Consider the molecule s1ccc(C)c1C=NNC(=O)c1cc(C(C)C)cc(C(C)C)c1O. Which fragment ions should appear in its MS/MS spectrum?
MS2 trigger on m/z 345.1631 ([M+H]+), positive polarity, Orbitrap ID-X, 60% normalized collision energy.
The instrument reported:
{"msms": [[43.029, 19], [67.054, 7], [80.049, 89], [91.054, 5], [95.049, 8], [97.010, 16], [99.026, 13], [107.049, 6], [107.085, 6], [111.026, 9], [124.021, 42], [125.029, 5], [141.048, 100], [149.096, 5], [163.075, 6], [167.027, 14], [189.091, 3], [204.138, 4], [205.122, 99], [223.087, 4]]}
